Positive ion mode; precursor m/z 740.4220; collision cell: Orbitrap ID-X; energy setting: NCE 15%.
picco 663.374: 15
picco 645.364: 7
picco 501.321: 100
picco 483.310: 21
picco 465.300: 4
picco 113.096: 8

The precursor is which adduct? [M+NH4]+. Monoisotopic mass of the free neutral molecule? 722.3877. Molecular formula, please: C38H58O13. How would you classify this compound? Lipids and lipid-like molecules > Steroids and steroid derivatives > Steroidal glycosides. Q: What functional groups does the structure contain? ester; ketone; alcohol; glycoside; steroid-type tetracycle. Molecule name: Arvenin II. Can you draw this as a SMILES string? CC(=O)OC(C)(C)CCC(=O)C(C)(O)C1C(O)CC2(C)C3CC=C4C(CC(OC5OC(CO)C(O)C(O)C5O)C(=O)C4(C)C)C3(C)C(=O)CC12C. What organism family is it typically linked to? Cucurbitaceae.
